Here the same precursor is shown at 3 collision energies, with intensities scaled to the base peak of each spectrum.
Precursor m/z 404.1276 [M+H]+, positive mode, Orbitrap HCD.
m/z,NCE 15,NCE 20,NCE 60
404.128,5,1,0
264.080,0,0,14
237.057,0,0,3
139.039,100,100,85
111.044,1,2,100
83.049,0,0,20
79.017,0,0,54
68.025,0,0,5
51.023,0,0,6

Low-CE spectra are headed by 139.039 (C7H7O3+); high-CE spectra are headed by 111.044 (C6H7O2+).
fragments	264.080 C12H14N3O2S+; 139.039 C7H7O3+; 111.044 C6H7O2+; 83.049 C5H7O+; 79.017 C5H3O+
formula	C19H21N3O5S
smiles	CCCc1cnc2c(c1SCc1ccc(C(=O)OC)o1)c(=O)n(C)c(=O)n2C
